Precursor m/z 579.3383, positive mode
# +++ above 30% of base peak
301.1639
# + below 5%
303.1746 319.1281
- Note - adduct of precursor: [2M+Na]+
- Mass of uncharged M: 278.1743
- Provide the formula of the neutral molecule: C14H22N4O2
- Instrument: Bruker timsTOF Pro 2
- Which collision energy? 20 eV
- CCS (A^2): 245.8
